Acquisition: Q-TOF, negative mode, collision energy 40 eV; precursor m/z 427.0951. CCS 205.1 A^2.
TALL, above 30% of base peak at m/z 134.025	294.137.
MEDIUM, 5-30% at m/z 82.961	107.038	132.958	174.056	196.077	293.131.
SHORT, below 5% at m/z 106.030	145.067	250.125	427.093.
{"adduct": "[M-H]-", "formula": "C19H19F3N2O4S", "fragments": "294.137 C18H18N2O2-, 174.056 C10H8NO2-, 134.025 C7H4NO2-, 132.958 CF3O2S-, 107.038 C6H5NO-", "smiles": "O=C(Nc1ccc(O)cc1)C1CCN(c2ccccc2S(=O)(=O)C(F)(F)F)CC1"}
